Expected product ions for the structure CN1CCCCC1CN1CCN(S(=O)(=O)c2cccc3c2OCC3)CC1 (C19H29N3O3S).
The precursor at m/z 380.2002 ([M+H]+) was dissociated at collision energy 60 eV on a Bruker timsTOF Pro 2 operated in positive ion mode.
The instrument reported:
STRONG [> 30 %]: 112.1125 [C7H14N+]
MEDIUM [5–30 %]: 70.0656 [C4H8N+], 84.0813 [C5H10N+]
WEAK [≤ 5 %]: 81.0701 [C6H9+], 98.0966 [C6H12N+]
